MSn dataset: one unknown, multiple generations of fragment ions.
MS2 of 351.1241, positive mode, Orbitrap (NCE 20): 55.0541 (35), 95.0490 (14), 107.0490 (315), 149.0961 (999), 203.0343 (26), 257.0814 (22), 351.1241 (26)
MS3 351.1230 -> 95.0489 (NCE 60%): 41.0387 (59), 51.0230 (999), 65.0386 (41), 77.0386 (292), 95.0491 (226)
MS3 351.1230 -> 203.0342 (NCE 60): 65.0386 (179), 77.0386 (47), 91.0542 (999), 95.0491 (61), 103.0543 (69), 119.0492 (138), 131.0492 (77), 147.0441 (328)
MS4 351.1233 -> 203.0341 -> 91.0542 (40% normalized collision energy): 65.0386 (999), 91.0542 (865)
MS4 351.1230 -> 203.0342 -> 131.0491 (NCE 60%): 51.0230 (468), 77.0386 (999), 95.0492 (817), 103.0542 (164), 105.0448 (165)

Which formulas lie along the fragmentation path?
C21H19O5+ -(C15H12O4)-> C6H7O+
C21H19O5+ -(C10H12O)-> C11H7O4+ -(C4O4)-> C7H7+
ADDUCT	[M+H]+
FORMULA	C21H18O5
CLASS	Furanocoumarins
SMILES	O=c1ccc2c(OCCCCOc3ccccc3)c3ccoc3cc2o1
NAME	5-(4-Phenoxybutoxy)psoralen
